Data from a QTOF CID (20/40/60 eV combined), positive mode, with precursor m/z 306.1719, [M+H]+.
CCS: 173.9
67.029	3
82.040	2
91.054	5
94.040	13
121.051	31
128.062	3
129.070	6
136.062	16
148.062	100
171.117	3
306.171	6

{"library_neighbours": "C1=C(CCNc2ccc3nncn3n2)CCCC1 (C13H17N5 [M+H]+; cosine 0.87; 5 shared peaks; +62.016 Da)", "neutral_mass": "305.1640", "candidate_formulas": "C15H28FNS2 (-0.3 ppm), C18H19N5 (+1.9 ppm), C10H23N7O2S (+4.0 ppm), C15H25F2NOS (+7.0 ppm), C9H22F3N5O3 (-9.3 ppm); 18 CHNOPSFCl formulas within 10 ppm", "formula": "C18H19N5", "precursor_ion": "C18H20N5+", "smiles": "c1ccc(C2N(c3nccn4cnnc34)CC23CCCC3)cc1"}
